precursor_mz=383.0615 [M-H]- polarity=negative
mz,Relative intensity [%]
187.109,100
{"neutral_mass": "384.0685", "formula": "C16H21BrN2O4", "fragments": "187.109 C8H15N2O3-", "smiles": "CN(CC(=O)O)CC1CN(C(=O)Cc2cccc(Br)c2)CCO1", "instrument": "Bruker timsTOF Pro 2", "collision_energy": "40 eV", "ccs": "181.2"}
